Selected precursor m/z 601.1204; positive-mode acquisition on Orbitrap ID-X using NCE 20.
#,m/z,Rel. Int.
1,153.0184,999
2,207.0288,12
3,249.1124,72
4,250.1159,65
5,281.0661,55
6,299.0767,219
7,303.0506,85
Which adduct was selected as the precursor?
[M+H]+
Formulas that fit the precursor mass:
C28H32ClF2O4PS2 (-0.8 ppm), C20H26Cl2F3N8O4P (-2.1 ppm), C28H24O15 (+2.7 ppm), C15H24ClF3N8O12 (-3.8 ppm), C21H27ClF2N4O10S (+4.5 ppm); 520 CHNOPSFCl formulas within 5 ppm
From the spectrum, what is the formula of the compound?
C28H24O15
SMILES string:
c1(C(=O)OC2C(O)C(C)OC(Oc3c(-c4ccc(O)c(O)c4)oc4cc(O)cc(O)c4c3=O)C2O)cc(O)c(O)c(O)c1
Putative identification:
3''-Galloylquercitrin
